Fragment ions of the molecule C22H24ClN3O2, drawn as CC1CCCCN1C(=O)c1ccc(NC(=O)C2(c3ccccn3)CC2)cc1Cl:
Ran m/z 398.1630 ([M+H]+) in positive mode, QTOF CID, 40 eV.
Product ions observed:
#1 91.055|9.3%
#2 117.058|19.0%
#3 118.066|100.0%
#4 146.061|64.7%
#5 380.154|3.6%
CCS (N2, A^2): 200.8
